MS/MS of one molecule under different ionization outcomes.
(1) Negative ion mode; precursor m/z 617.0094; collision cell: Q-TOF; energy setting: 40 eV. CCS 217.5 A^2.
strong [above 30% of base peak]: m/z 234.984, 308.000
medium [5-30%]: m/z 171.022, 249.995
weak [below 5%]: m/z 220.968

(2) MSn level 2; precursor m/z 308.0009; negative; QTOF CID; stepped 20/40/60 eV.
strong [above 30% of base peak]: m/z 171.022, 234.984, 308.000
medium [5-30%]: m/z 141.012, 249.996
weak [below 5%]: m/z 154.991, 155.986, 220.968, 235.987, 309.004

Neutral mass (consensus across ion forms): 309.0083 from 617.0094 as [2M-H]-, 309.0082 from 308.0009 as [M-H]-
{"formula": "C10H12ClNO6S", "fragments": "from the [M-H]- precursor, 249.996 C8H9ClNO4S-, 234.984 C8H8ClO4S-, 220.968 C7H6ClO4S-, 171.022 C8H8ClO2-, 141.012 C7H6ClO-", "smiles": "COc1cc(OC)c(S(=O)(=O)NCC(=O)O)cc1Cl", "name": "2-(5-chloro-2,4-dimethoxybenzenesulfonamido)acetic acid"}
